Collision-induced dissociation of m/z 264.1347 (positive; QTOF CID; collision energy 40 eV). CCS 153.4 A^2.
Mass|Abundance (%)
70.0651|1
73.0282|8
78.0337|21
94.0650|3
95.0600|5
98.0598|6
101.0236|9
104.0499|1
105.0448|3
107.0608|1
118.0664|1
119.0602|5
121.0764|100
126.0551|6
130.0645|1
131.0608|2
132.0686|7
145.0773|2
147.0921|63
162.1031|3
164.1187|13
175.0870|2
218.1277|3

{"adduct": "[M+H]+", "formula": "C13H17N3O3", "smiles": "O=C(O)CCC(=O)N1CCN(c2ccccn2)CC1"}
